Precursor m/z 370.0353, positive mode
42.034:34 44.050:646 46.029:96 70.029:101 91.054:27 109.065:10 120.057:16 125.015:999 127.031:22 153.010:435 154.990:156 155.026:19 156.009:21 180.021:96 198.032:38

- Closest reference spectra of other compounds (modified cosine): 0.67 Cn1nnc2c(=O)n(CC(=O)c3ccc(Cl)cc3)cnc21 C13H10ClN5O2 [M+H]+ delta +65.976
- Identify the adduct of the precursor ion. [M+H]+
- Possible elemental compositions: C22H11NOS2 (-0.5 ppm), C15H13Cl2N3O4 (-0.8 ppm), C11H13F6NO2S2 (-3.2 ppm), C11H14ClF2N5OS2 (-4.4 ppm); 75 CHNOPSFCl formulas within 5 ppm
- Which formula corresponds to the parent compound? C15H13Cl2N3O4
- What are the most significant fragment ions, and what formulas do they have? 153.010 C8H6ClO+, 125.015 C7H6Cl+, 44.050 C2H6N+
- Identify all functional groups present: amide, primary amine, nitro, benzene ring, aryl chloride
- Report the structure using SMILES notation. NCCOc1ccc(Cl)cc1C(=O)Nc1ccc([N+](=O)[O-])cc1Cl
- Which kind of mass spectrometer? Orbitrap ID-X
- CE: NCE 60
